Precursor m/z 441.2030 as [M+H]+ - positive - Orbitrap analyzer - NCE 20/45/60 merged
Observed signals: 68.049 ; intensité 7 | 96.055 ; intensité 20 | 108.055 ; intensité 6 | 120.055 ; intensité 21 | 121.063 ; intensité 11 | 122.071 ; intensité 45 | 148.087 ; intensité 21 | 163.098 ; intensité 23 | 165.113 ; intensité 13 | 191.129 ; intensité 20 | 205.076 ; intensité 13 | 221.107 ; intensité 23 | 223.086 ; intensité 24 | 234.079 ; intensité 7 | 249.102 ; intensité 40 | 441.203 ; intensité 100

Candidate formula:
C25H24N6O2
Unsaturation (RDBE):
17
Title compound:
1-[4-(PYRIMIDIN-2-YL)PIPERAZIN-1-YL]-2-[4-(QUINOXALIN-2-YL)PHENOXY]PROPAN-1-ONE
Structure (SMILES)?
CC(Oc1ccc(-c2cnc3ccccc3n2)cc1)C(=O)N1CCN(c2ncccn2)CC1
